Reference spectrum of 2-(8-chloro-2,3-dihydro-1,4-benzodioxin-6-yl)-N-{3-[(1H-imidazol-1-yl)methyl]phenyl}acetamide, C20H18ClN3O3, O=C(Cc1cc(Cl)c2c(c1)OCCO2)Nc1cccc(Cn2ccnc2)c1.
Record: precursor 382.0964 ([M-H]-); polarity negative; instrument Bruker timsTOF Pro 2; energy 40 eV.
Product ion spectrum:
mass = np.array([118.0296, 154.9909, 172.0876, 180.9702, 183.0213, 198.0653])
RelativeIntensity = np.array([2.2, 100.0, 4.5, 6.3, 4.5, 6.0])
CCS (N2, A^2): 202.1
